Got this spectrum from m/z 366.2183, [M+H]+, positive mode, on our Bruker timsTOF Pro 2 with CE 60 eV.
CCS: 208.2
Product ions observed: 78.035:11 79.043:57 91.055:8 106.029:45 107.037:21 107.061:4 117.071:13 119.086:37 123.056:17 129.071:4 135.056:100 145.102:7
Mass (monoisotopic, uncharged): 365.2103. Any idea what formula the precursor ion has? C22H28N3O2+. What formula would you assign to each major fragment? 135.056 C7H7N2O+, 119.086 C9H11+, 107.037 C6H5NO+, 106.029 C6H4NO+, 79.043 C5H5N+. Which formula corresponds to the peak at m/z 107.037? C6H5NO+. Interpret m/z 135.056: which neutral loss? C15H21NO. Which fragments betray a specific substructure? 91.055 = benzyl/tropylium. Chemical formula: C22H27N3O2. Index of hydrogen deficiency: 11. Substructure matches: amide; benzene ring; pyridine; piperidine. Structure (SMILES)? CCc1ccc(C2CCCN(C(=O)CCNC(=O)c3ccncc3)C2)cc1.
